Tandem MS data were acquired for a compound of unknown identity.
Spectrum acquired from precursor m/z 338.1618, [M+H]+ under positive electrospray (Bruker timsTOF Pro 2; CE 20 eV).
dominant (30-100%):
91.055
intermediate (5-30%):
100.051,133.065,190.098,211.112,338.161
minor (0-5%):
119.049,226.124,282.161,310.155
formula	C18H19N5O2
name	N-{2-[4-(benzyloxy)phenyl]ethyl}-2-(1H-1,2,3,4-tetrazol-1-yl)acetamide
smiles	O=C(Cn1cnnn1)NCCc1ccc(OCc2ccccc2)cc1
